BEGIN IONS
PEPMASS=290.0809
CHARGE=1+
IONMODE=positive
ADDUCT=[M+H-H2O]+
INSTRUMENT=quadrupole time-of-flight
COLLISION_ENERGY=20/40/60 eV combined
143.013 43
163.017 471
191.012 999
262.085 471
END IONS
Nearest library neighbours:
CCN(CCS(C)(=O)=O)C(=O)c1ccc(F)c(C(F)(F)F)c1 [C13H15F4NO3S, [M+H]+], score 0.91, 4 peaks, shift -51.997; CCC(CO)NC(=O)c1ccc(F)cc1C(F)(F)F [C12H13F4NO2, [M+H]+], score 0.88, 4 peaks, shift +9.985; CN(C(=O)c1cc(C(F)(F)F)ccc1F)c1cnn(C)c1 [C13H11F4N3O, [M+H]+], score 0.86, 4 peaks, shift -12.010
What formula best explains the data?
C13H13F4NO3
Main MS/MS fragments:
262.085 C12H12F4NO+; 191.012 C8H3F4O+
Number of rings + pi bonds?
6
Does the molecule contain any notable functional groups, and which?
carboxylic acid, amide, benzene ring, trifluoromethyl, aryl fluoride
SMILES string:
CC(C)C(NC(=O)c1cccc(C(F)(F)F)c1F)C(=O)O
